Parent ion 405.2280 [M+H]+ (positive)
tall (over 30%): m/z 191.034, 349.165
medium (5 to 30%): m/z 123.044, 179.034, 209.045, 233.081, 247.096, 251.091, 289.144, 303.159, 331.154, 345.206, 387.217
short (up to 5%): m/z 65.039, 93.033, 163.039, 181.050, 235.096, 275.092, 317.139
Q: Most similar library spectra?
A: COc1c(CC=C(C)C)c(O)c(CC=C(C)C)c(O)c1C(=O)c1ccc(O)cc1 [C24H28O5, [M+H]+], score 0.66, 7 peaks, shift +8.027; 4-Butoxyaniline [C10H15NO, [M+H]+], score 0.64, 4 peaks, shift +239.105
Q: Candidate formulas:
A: C19H29ClN8 (+0.9 ppm), C23H32O6 (+2.1 ppm), C17H33F4N2O2P (-2.1 ppm), C17H33FN6S2 (+3.7 ppm); 39 CHNOPSFCl formulas within 5 ppm
Q: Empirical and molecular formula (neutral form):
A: C23H32O6
Q: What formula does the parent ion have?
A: C23H33O6+
Q: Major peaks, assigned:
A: 387.217 C23H31O5+, 349.165 C19H25O6+, 345.206 C21H29O4+, 331.154 C19H23O5+, 233.081 C13H13O4+
Q: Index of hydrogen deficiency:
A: 8
Q: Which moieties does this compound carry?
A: carboxylic acid; ketone; phenol; methoxy; benzene ring; prenyl
Q: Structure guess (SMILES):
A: CCCC(CC(=O)O)c1c(OC)c(CC=C(C)C)c(O)c2c1OC(C)C(C)C2=O
Q: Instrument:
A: Orbitrap ID-X, MSn scans merged into one pseudo-MS2
Q: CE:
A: NCE 15/20/40/60 merged
